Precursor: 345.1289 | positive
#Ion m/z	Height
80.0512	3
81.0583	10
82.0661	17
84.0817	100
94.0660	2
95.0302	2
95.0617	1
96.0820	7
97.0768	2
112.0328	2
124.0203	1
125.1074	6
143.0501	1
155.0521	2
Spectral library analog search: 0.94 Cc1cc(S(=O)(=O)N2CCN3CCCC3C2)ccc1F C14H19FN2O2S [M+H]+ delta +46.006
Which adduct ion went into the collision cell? [M+H]+
Enter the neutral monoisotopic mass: 344.1206
Formula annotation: C15H21FN2O4S
Major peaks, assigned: 125.1074 C7H13N2+, 96.0820 C6H10N+, 84.0817 C5H10N+, 82.0661 C5H8N+, 81.0583 C5H7N+
Which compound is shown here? 2-(2-fluoro-4,5-dimethoxybenzenesulfonyl)-octahydropyrrolo[1,2-a]pyrazine
Proposed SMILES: COc1cc(F)c(S(=O)(=O)N2CCN3CCCC3C2)cc1OC
Which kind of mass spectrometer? Bruker timsTOF Pro 2
Energy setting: 60 eV
Collision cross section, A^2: 178.4
